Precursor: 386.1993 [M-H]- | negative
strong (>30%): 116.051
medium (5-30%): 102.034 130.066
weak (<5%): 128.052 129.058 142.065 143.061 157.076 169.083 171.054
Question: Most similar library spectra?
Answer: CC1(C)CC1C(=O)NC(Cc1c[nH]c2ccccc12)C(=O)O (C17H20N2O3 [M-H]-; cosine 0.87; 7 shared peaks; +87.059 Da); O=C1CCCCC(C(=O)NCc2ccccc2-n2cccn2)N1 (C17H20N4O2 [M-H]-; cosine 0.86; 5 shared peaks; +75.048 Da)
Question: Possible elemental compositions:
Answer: C23H25N5O (+1.7 ppm), C17H29F4NO4 (+8.5 ppm), C13H28F3N7OS (+9.7 ppm); 55 CHNOPSFCl formulas within 10 ppm
Question: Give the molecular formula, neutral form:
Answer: C23H25N5O
Question: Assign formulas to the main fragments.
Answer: 130.066 C9H8N-, 116.051 C8H6N-, 102.034 C7H4N-
Question: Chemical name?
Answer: N-(5-methyl-1-phenyl-1H-pyrazol-4-yl)-1H,2H,3H,4H,5H,11H,11aH-[1,4]diazepino[1,2-a]indole-2-carboxamide
Question: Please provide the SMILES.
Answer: C1CN(C(=O)Nc2cnn(-c3ccccc3)c2C)CC2Cc3ccccc3N2C1
Question: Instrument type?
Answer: Bruker timsTOF Pro 2
Question: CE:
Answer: 60 eV
Question: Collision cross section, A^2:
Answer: 204.2
